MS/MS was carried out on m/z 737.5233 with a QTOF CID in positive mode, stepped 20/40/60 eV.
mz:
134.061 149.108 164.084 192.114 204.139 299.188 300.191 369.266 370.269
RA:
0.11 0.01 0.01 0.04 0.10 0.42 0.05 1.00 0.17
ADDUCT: [2M+H]+
NEUTRAL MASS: 368.2576
FORMULA: C22H32N4O
FRAGMENTS: 369.266 C22H33N4O+, 299.188 C17H23N4O+, 204.139 C13H18NO+, 192.114 C10H14N3O+, 134.061 C8H8NO+
RDBE: 9
SMILES: N1(C(=O)c2cccc(NC(C)C(C)C)c2C)CCC(c2cnn(C)c2)CC1
